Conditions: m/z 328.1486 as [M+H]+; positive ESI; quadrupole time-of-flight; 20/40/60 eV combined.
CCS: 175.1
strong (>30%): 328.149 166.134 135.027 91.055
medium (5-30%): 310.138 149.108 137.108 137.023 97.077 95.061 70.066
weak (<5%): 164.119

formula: C18H21N3OS
smiles: S1CC(C(=O)N2CCCC(c3cc(C)[nH]n3)C2)c2ccccc21
